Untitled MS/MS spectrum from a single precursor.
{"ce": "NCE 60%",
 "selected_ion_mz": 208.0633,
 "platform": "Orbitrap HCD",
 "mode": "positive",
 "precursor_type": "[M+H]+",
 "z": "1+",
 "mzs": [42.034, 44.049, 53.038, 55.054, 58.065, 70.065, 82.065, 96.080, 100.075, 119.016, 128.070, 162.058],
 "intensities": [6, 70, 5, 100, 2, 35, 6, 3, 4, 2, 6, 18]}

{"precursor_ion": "C7H14NO4S+", "formula": "C7H13NO4S", "smiles": "CN(CC(=O)O)C1CCS(=O)(=O)C1"}
